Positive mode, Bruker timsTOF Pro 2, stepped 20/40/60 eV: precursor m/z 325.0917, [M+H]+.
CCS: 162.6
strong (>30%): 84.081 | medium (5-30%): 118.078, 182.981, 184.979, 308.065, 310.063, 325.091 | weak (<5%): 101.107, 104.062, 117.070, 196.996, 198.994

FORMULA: C15H21BrN2O
SMILES: Cc1cc(CCC(=O)N2CCCC(N)C2)ccc1Br
